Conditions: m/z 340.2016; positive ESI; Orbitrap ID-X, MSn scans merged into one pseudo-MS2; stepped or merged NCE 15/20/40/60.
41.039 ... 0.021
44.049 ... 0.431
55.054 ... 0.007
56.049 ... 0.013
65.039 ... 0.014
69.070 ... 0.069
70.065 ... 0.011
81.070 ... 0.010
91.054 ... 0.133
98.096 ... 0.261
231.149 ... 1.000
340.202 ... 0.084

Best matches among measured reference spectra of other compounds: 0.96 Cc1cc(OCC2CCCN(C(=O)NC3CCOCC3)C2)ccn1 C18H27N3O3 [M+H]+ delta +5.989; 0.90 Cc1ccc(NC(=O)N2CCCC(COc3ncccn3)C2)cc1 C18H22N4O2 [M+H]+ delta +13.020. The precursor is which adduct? [M+H]+. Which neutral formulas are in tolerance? C17H29ClF3N (+0.8 ppm), C12H29N5O4S (+0.9 ppm), C20H25N3O2 (-1.0 ppm), C15H26ClN7 (+1.5 ppm), C15H28F3N3S (-3.8 ppm); 14 CHNOPSFCl formulas within 5 ppm. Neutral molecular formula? C20H25N3O2. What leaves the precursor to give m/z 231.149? C6H7NO. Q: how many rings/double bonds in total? 10. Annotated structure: Cc1cccc(OCC2CCCN(C(=O)NCc3ccccc3)C2)n1.
